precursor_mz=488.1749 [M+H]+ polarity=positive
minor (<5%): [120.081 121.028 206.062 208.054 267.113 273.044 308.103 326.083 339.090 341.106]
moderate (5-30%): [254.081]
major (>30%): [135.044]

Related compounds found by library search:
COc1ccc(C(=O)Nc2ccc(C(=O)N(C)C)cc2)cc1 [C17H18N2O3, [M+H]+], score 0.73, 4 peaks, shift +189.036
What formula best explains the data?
C26H25N5O3S
Functional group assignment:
amide; methoxy; thioether; benzene ring
Annotated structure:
c1cccc(C(=O)Nc2ccc(-c3nnc(SCC(=O)Nc4ccc(C)cc4)n3C)cc2)c1OC
Which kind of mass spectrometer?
Orbitrap ID-X
Which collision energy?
60% (normalized)
